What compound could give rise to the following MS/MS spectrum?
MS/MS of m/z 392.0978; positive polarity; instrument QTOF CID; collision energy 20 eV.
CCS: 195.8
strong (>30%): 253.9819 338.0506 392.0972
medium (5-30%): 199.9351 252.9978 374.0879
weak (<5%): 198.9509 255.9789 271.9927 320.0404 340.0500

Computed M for [M+H]+: 392.0978 - 1.0073 = 391.0905
The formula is C18H22BrN3O2 (+2.5 ppm, RDBE 9).
Proposed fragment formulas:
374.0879 C18H21BrN3O+, loss of water (H2O)
338.0506 C14H17BrN3O2+, loss of C4H6
253.9819 C10H9BrNO2+, loss of C8H14N2
252.9978 C10H10BrN2O+, loss of C8H13NO
199.9351 C6H3BrNO2+, loss of C12H20N2
198.9509 C6H4BrN2O+, loss of C12H19NO
This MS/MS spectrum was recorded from C1(C#N)CCC(CNC(=O)c2cc(Br)cnc2OCC2CC2)CC1, which has the formula C18H22BrN3O2.
Note: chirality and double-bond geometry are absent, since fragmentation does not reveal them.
